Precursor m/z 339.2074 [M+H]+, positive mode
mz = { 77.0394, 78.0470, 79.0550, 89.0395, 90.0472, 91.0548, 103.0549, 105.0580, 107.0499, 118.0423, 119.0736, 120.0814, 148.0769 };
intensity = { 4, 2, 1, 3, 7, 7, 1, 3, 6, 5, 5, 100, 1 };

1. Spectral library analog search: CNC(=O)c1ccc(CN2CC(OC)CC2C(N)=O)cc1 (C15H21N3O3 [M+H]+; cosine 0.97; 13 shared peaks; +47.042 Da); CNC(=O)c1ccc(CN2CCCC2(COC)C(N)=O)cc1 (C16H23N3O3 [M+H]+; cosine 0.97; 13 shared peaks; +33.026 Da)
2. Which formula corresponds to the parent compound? C21H26N2O2
3. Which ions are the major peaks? 120.0814 C8H10N+, 119.0736 C8H9N+, 118.0423 C8H6O+, 107.0499 C7H7O+, 91.0548 C7H7+, 90.0472 C7H6+, 77.0394 C6H5+
4. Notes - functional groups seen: amide; methoxy; tertiary amine; benzene ring; piperidine
5. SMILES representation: CNC(=O)c1ccc(CN2CCC(c3cccc(OC)c3)CC2)cc1
6. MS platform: Bruker timsTOF Pro 2
7. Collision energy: 60 eV
8. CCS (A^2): 195.2
